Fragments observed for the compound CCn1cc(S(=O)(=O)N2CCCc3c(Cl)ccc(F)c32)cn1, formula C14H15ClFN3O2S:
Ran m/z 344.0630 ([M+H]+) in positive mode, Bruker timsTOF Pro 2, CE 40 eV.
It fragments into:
68.0372 [3], 81.0451 [8], 96.0691 [100], 148.0568 [6],
149.0644 [8], 150.0714 [7], 161.0386 [8], 170.0181 [5],
184.0333 [65], 185.0409 [94]
Ion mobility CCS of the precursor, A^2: 177.6
